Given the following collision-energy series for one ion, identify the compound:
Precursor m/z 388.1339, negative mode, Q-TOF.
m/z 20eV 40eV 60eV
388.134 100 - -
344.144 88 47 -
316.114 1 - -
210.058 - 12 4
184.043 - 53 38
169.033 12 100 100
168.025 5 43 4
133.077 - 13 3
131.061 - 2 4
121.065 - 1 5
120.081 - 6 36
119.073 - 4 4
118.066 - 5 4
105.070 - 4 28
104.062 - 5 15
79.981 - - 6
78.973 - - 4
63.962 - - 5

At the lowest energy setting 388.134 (C19H22N3O4S-) is the base peak; at the highest, 169.033 (C8H9O2S-) is.
Adduct	[M-H]-
Fragments	344.144 C18H22N3O2S-; 210.058 C10H12NO2S-; 184.043 C8H10NO2S-; 169.033 C8H9O2S-; 133.077 C8H9N2-; 105.070 C8H9-; 104.062 C8H8-
Formula	C19H23N3O4S
Name	2-{[4-(3,4-dimethylbenzenesulfonyl)piperazin-1-yl]methyl}pyridine-3-carboxylic acid
Smiles	Cc1ccc(S(=O)(=O)N2CCN(Cc3ncccc3C(=O)O)CC2)cc1C
